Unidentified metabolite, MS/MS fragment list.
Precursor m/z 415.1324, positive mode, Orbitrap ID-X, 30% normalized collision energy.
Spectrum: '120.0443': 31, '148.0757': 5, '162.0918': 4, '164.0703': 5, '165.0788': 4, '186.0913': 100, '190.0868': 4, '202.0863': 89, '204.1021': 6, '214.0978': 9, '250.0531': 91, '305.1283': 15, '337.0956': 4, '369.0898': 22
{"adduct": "[M+H]+", "formula": "C21H22N2O5S", "groups": "ester, lactam, aniline nitrogen, sulfonamide, benzene ring", "smiles": "c12cc(S(=O)(=O)Nc3ccccc3C(=O)OCC)cc3c1N(CCC3)C(=O)CC2"}
